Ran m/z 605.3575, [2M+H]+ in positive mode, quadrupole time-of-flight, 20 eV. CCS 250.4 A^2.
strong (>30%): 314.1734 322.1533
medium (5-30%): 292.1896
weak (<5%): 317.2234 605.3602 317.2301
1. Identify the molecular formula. C16H22N4O2
